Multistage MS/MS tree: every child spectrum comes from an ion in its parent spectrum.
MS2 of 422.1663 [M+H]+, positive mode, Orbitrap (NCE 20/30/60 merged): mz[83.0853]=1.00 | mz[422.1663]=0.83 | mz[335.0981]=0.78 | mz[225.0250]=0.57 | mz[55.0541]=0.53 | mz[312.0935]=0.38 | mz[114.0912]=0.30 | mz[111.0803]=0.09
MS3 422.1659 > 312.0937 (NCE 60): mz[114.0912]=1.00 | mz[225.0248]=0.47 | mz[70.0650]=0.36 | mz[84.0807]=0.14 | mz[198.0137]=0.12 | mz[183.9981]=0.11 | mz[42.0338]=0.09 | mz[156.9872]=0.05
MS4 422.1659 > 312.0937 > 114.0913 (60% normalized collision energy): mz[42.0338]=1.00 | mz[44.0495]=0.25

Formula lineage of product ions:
C21H29ClN3O2S+ -(C7H10O)-> C14H19ClN3OS+ -(C8H7ClN2S)-> C6H12NO+
Q: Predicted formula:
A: C21H28ClN3O2S
Q: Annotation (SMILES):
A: Cc1c(Cl)ccc2sc(N(CCN3CCOCC3)C(=O)C3CCCCC3)nc12
